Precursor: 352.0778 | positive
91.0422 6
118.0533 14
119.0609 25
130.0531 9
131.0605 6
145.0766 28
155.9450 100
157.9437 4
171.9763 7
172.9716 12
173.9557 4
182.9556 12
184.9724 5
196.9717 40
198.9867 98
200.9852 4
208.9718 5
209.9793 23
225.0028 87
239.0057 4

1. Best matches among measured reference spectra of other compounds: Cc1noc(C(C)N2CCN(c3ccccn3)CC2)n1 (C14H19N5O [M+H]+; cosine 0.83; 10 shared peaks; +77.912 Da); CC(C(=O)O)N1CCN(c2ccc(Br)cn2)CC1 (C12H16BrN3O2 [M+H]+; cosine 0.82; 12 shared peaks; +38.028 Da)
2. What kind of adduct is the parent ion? [M+H]+
3. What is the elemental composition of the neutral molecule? C14H18BrN5O
4. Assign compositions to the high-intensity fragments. 225.0028 C9H10BrN2+; 198.9867 C7H8BrN2+; 155.9450 C5H3BrN+
5. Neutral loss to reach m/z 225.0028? C5H9N3O
6. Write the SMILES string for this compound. Cc1noc(C(C)N2CCN(c3ncccc3Br)CC2)n1
7. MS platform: Bruker timsTOF Pro 2
8. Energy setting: 60 eV
9. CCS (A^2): 169.7
